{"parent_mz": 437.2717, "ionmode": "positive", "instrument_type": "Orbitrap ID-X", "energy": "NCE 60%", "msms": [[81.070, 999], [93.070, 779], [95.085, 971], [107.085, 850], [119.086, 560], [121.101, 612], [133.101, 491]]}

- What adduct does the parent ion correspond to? [M+H-2H2O]+
- Top-ranked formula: C25H44O6S
- Moieties: alcohol; sulfate ester; steroid-type tetracycle
- SMILES: CCC1C(O)C2C3CCC(C(C)CCOS(=O)(=O)O)C3(C)CCC2C2(C)CCC(O)CC12
